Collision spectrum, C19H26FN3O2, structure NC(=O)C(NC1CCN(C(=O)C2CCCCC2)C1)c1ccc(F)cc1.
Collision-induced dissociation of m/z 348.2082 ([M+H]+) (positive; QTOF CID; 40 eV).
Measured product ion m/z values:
68.050  5 = C4H6N+ / 70.066  11 = C4H8N+ / 83.086  52 = C6H11+ / 87.092  7 = C4H11N2+ / 97.045  7 = C6H6F+ / 109.045  24 = C7H6F+ / 124.057  100 = C7H7FN+ / 152.051  15 = C8H7FNO+ / 176.087  10 = C11H11FN+ / 180.139  6 / 193.114  65 = C11H14FN2+ / 238.136  13 = C12H17FN3O+
Ion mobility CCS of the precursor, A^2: 185.4
